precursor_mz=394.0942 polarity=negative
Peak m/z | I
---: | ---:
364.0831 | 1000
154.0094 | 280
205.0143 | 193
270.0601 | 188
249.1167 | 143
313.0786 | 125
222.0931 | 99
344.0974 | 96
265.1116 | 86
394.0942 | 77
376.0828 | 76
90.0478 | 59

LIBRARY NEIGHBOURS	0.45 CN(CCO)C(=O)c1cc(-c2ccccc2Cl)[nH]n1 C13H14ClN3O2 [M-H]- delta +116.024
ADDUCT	[M-H]-
FORMULA	C19H19F2NO4S
FRAGMENTS	376.0828 C19H16F2NO3S-; 364.0831 C18H16F2NO3S-; 344.0974 C18H18NO4S-; 270.0601 C12H13FNO3S-; 205.0143 C8H7F2O2S-
NEUTRAL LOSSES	H2O (water) to 376.0828, CH2O (formaldehyde) to 364.0831
NAME	2-(4-difluoromethanesulfonylphenyl)-1-[1-(hydroxymethyl)-1,2,3,4-tetrahydroisoquinolin-2-yl]ethan-1-one
SMILES	O=C(Cc1ccc(S(=O)(=O)C(F)F)cc1)N1CCc2ccccc2C1CO
INSTRUMENT	Bruker timsTOF Pro 2
COLLISION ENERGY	stepped 20/40/60 eV
CCS	194.7
